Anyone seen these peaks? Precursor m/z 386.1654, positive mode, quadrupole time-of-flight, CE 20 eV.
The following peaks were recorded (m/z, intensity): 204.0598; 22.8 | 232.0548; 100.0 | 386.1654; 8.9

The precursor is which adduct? [M+H]+
Candidate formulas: C19H23N5O2S (+2.3 ppm), C18H28Cl2F3N (+7.9 ppm), C9H24F4N7O3P (-8.6 ppm), C17H22F3N5S (+8.6 ppm); 87 CHNOPSFCl formulas within 10 ppm
So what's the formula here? C19H23N5O2S
Resolved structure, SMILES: O=C(NC1CN(C(=O)C2CCCN2c2ncnc3sccc23)C1)C1CCC1
Identity: N-[1-(1-{thieno[2,3-d]pyrimidin-4-yl}pyrrolidine-2-carbonyl)azetidin-3-yl]cyclobutanecarboxamide
